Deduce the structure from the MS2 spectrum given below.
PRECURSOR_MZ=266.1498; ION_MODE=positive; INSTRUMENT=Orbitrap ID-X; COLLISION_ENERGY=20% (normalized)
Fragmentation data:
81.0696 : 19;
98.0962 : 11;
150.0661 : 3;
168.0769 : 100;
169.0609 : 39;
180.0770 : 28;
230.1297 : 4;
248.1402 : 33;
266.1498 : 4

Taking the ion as [M+H]+, the neutral mass is 266.1498 - 1.0073 = 265.1425 Da.
5 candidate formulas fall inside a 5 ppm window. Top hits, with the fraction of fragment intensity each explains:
C11H21F2N3S +0.4 ppm, 24%
C13H19N3O3 -0.4 ppm, 94%
C8H20ClN7O +2.8 ppm, 92%
C7H20N7O2P +3.4 ppm, 51%
Coverage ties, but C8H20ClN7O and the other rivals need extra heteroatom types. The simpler C13H19N3O3 is right (-0.4 ppm; RDBE 6).
Peak-by-peak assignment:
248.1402 C13H18N3O2+, loss of water (H2O)
230.1297 C13H16N3O+, loss of two waters (H4O2)
180.0770 C8H10N3O2+, loss of C5H10O
168.0769 C7H10N3O2+, loss of C6H10O
150.0661 C7H8N3O+, loss of C6H12O2
98.0962 C6H12N+, loss of C7H8N2O3
81.0696 C6H9+, loss of C7H11N3O3
Rough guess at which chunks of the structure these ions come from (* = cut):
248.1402 *C1CCCC1CNC(=O)c1c(C)c(C)n[nH]c1=O
180.0770 *CNC(=O)c1c(C)c(C)n[nH]c1=O
168.0769 *NC(=O)c1c(C)c(C)n[nH]c1=O
98.0962 *NCC1CCCC1*
Match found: C13H19N3O3 / C1(O)CCCC1CNC(=O)c1c(C)c(C)n[nH]c1=O
